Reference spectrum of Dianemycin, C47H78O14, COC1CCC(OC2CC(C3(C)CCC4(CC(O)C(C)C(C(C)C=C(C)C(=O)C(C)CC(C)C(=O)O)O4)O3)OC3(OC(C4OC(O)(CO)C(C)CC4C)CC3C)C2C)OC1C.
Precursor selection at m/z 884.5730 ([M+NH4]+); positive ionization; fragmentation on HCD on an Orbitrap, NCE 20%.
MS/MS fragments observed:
ProductMz,Abund
253.1798,100.0
125.0956,31.9
235.1691,11.5
129.0906,6.9
143.1061,5.9
433.2586,5.4
69.0695,4.2
107.0849,2.9
111.0802,2.7
415.2483,2.6
263.1641,2.3
